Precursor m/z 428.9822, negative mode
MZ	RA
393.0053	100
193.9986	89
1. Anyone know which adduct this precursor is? [M+Cl]-
2. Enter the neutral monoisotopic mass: 394.0144
3. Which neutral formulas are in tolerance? C11H9F2N4O8P (+0.5 ppm), C10H9Cl2F5N6O (-1.8 ppm), C15H8ClF5N2O3 (-4.0 ppm); 121 CHNOPSFCl formulas within 5 ppm
4. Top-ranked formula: C15H8ClF5N2O3
5. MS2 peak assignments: 393.0053 C15H7ClF5N2O3-, 193.9986 C7H4ClF3N-
6. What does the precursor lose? ClH (hydrogen chloride) to 393.0053
7. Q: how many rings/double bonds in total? 10
8. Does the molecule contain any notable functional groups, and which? urea, benzene ring, trifluoromethyl, aryl chloride
9. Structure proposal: O=C(Nc1ccc2c(c1)OC(F)(F)O2)Nc1ccc(Cl)c(C(F)(F)F)c1
10. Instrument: Orbitrap ID-X
11. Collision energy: NCE 20
